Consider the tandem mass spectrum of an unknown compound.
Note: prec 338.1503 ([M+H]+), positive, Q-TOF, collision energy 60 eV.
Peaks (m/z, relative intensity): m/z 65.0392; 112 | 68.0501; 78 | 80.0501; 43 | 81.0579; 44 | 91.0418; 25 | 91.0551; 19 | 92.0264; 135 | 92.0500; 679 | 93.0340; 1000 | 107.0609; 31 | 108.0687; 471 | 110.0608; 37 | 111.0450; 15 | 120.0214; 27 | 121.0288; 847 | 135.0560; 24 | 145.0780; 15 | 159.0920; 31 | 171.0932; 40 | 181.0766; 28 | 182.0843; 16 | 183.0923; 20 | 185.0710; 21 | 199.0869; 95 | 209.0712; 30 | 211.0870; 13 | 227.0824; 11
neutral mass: 337.1426
fragments: 121.0288 C7H5O2+, 93.0340 C6H5O+, 92.0500 C6H6N+
formula: C19H19N3O3
rdbe: 12
groups: amide, benzene ring, pyridine
smiles: n1cccc(C)c1NC(=O)c1cccc(OCc2c(C)noc2C)c1
